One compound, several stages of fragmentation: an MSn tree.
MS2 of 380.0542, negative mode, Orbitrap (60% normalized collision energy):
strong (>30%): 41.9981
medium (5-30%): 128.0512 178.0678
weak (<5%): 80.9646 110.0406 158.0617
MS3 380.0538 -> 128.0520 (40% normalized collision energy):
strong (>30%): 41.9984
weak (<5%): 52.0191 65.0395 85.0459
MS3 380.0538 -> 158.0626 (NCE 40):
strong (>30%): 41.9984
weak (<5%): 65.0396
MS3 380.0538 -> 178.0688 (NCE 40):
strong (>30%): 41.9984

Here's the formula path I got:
C15H17ClF2NO4S- -(C9H10ClFO3S)-> C6H7FNO-
C15H17ClF2NO4S- -(C8H8ClFO2S)-> C7H9FNO2-
C15H17ClF2NO4S- -(C8H7ClO2S)-> C7H10F2NO2-
1. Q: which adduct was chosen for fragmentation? [M-H]-
2. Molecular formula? C15H18ClF2NO4S
3. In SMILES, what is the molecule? C(CS(=O)(=O)NC(=O)C(F)(F)C1CCOCC1)c1cccc(Cl)c1
